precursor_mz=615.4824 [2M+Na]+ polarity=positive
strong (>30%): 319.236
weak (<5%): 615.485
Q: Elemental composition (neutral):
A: C17H32N2O2
Q: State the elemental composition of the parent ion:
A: C34H64N4NaO4+
Q: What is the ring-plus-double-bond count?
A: 3
Q: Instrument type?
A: Bruker timsTOF Pro 2
Q: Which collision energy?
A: 20 eV
Q: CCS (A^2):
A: 257.1
